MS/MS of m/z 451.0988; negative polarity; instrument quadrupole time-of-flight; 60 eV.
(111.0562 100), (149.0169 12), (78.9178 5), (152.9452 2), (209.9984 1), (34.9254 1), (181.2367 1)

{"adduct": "[M+HCOO]-", "neutral_mass": "406.1004", "formula": "C18H23BrN4O2", "fragments": "111.0562 C5H7N2O-; 78.9178 Br-", "diagnostic_ions": "78.9178 = bromide", "smiles": "CC(C)c1nc(C2(NC(=O)NCc3ccc(Br)cc3)CCCC2)no1"}
